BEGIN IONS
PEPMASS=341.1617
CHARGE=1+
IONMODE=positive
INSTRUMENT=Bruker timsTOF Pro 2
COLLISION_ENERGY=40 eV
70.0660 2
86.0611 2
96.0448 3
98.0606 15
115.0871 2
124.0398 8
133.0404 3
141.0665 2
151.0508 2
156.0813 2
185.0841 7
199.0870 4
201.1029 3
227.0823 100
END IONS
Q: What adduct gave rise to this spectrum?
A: [M+H]+
Q: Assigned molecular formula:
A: C18H20N4O3
Q: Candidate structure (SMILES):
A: NC(=O)C1CCN(C(=O)NCc2ccnc(Oc3ccccc3)c2)C1
Q: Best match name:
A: N1-[(2-phenoxypyridin-4-yl)methyl]pyrrolidine-1,3-dicarboxamide
